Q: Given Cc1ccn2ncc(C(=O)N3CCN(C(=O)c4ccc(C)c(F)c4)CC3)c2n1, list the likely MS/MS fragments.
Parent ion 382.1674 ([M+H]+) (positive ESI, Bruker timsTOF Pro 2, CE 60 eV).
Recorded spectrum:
high (30-100%): [160.0510 [C8H6N3O+]]
mid (5-30%): [105.0450	132.0560 [C7H6N3+]]
low (0-5%): [78.0338 [C5H4N+]]
Ion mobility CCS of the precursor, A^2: 193.9
